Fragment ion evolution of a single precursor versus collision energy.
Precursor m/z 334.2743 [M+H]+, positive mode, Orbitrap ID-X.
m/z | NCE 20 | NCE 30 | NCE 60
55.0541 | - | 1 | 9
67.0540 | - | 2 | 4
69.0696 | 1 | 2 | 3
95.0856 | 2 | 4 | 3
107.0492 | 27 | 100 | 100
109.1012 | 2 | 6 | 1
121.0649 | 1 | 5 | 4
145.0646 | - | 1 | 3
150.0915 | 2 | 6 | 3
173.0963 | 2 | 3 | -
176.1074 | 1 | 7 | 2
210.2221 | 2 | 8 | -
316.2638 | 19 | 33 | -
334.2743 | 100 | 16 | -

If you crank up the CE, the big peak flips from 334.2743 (C21H36NO2+) to 107.0492 (C7H7O+).
Fragmentation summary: 316.2638 C21H34NO+, 107.0492 C7H7O+
Formula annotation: C21H35NO2
Canonical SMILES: CCC(C)CC(C)C=CCCC(O)C(Cc1ccc(O)cc1)NC
What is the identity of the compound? 4-[(E)-3-Hydroxy-8,10-dimethyl-2-(methylamino)dodec-6-enyl]phenol
Organism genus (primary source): Pseudallescheria
